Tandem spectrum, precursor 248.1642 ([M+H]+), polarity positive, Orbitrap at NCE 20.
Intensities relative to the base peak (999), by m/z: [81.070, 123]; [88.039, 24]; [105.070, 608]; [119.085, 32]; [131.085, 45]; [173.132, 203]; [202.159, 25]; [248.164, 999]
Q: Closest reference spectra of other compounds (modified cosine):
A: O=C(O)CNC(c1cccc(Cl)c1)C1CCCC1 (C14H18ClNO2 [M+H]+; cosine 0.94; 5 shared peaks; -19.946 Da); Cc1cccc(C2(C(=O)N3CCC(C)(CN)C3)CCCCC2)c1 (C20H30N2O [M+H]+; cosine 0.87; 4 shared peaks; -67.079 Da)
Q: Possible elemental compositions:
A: C15H21NO2 (-1.2 ppm), C10H22ClN5 (+2.2 ppm), C8H21N7S (-4.0 ppm)
Q: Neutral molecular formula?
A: C15H21NO2
Q: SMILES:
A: Cc1ccc(C2C(C)CCCN2CC(=O)O)cc1
